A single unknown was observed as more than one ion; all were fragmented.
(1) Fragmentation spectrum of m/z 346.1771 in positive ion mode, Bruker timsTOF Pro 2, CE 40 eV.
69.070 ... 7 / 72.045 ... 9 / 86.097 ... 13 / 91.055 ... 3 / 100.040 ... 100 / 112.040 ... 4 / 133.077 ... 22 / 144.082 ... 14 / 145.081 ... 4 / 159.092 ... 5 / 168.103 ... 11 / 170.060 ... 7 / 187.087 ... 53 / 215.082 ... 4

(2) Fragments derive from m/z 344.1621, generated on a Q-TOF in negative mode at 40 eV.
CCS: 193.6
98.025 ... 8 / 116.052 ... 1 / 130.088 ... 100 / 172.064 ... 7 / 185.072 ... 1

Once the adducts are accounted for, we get 345.1698 from 346.1771 as [M+H]+, 345.1694 from 344.1621 as [M-H]-.
{"formula": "C18H23N3O4", "fragments": "from the [M+H]+ precursor, 187.087 C11H11N2O+; 168.103 C9H14NO2+; 133.077 C8H9N2+; 100.040 C4H6NO2+; 86.097 C5H12N+", "smiles": "Cc1ccc(-c2noc(CCC(=O)NC(C(=O)O)C(C)(C)C)n2)cc1", "name": "3,3-dimethyl-2-{3-[3-(4-methylphenyl)-1,2,4-oxadiazol-5-yl]propanamido}butanoic acid"}
